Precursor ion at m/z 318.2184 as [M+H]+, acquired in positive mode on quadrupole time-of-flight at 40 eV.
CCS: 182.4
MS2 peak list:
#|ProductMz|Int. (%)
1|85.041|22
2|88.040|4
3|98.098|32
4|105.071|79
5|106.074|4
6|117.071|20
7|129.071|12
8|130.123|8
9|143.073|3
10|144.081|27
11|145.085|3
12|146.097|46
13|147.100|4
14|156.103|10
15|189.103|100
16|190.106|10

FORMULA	C18H27N3O2
SMILES	COC1(C)CCN(C(=O)NCC2Cc3ccccc3CN2)CC1
